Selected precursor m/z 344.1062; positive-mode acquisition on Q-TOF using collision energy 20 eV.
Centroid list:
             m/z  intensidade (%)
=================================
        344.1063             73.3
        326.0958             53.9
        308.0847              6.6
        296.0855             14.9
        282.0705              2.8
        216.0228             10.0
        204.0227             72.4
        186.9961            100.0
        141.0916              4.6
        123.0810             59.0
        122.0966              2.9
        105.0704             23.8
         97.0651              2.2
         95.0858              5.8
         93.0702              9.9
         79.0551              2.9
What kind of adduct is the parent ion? [M+H]+. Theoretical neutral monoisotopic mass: 343.0987. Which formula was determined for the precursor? C16H20ClFNO4+. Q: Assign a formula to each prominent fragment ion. 326.0958 C16H18ClFNO3+; 296.0855 C15H16ClFNO2+; 216.0228 C9H8ClFNO2+; 204.0227 C8H8ClFNO2+; 186.9961 C8H5ClFO2+; 123.0810 C8H11O+; 105.0704 C8H9+; 93.0702 C7H9+. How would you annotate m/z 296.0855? C15H16ClFNO2+. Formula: C16H19ClFNO4. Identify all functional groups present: amide; alcohol; methoxy; benzene ring; aryl fluoride; aryl chloride. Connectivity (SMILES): COc1cc(Cl)c(F)c(C(=O)NC2CC(O)C23CCOCC3)c1. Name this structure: 3-chloro-2-fluoro-N-[(1R,3R)-3-hydroxy-7-oxaspiro[3.5]nonan-1-yl]-5-methoxybenzamide.
